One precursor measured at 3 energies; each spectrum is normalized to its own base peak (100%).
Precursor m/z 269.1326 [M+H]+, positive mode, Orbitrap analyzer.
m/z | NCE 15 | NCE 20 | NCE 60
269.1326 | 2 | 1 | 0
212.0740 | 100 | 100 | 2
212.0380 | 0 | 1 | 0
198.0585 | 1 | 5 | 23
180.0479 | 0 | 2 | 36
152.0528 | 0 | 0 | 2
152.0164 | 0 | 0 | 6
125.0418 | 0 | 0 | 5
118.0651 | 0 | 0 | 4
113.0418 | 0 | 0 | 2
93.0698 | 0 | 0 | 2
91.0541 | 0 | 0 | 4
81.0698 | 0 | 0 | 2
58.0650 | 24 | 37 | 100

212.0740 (C10H14NO2S+) rules the low-energy spectrum, and 58.0650 (C3H8N+) rules the high-energy one.
FORMULA: C13H20N2O2S
SMILES: COC(=O)c1c(N)sc2c1CC(C)(C)NC2(C)C
